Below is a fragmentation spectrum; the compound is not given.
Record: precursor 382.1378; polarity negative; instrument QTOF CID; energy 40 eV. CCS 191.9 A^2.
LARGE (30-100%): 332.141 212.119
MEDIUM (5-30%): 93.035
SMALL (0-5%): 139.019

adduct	[M-H]-
formula	C21H19F2N3O2
smiles	c1cccc(C(=O)Nc2c(C)c(C3CC3)nn2-c2ccccc2)c1OC(F)F
